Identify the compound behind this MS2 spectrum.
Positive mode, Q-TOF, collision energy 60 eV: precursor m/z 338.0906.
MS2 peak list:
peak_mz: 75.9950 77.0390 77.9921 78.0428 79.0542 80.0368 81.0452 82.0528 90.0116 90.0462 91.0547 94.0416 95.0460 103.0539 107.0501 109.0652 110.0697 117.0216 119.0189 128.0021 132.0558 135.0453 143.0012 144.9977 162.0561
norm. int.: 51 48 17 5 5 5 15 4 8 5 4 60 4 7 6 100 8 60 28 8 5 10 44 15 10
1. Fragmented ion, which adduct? [M+H]+
2. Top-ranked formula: C15H16ClN3O4
3. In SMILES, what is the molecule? n1cc(Cl)c(C(=O)NC(CC(=O)O)c2cccc(OC)c2)n1C
